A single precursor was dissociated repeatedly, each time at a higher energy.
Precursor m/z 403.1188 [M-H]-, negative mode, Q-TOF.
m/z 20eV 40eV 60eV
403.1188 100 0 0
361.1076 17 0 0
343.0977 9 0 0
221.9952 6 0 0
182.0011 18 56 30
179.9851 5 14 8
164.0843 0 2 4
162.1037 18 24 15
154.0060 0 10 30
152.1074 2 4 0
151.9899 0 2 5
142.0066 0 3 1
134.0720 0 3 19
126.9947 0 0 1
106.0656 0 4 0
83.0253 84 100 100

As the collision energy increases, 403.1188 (C19H20ClN4O4-) gives way to 83.0253 (C3H3N2O-) as the dominant ion.
Q: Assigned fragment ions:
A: 361.1076 C17H18ClN4O3-; 182.0011 C8H5ClNO2-; 179.9851 C8H3ClNO2-; 162.1037 C9H12N3-; 154.0060 C7H5ClNO-; 134.0720 C7H8N3-; 83.0253 C3H3N2O-
Q: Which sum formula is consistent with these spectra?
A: C19H21ClN4O4
Q: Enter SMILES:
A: Cc1nc(C2(NC(=O)CN3C(=O)COc4ccc(Cl)cc43)CCCCC2)no1
